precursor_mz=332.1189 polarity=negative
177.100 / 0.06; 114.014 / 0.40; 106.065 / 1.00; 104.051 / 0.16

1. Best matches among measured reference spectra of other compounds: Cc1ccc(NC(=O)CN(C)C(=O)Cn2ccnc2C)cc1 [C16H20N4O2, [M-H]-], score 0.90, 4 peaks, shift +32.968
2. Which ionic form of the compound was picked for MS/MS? [M-H]-
3. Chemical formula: C15H19N5O2S
4. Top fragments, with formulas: 114.014 C3H4N3S-, 106.065 C7H8N-, 104.051 C7H6N-
5. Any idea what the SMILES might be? Cc1ccc(NC(=O)CN(C)C(=O)CSc2nncn2C)cc1
6. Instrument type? Bruker timsTOF Pro 2
7. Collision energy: 60 eV
8. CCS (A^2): 190.2
